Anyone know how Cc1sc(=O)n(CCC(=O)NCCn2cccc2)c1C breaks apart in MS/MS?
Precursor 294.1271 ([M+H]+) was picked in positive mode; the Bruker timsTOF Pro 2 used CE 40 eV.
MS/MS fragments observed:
Strong (>30%): 98.0603 [C5H8NO+]	114.0377 [C5H8NS+]	130.0325 [C5H8NOS+]
Medium (5-30%): 87.0267	142.0328 [C6H8NOS+]	147.0917 [C9H11N2+]	184.0425 [C8H10NO2S+]
Weak (<5%): 94.0652 [C6H8N+]	106.0655	123.0922 [C7H11N2+]	148.0771 [C9H10NO+]
CCS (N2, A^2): 163.9
